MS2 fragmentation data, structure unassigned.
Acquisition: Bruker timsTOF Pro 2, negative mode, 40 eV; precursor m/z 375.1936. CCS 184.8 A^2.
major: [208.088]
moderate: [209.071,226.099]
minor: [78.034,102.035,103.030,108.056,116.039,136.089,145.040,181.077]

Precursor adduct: [M-H]-. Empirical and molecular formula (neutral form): C21H24N6O. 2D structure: c1(CNc2ccccc2C(=O)NCCc2nnc3n2CCCC3)cccnc1.
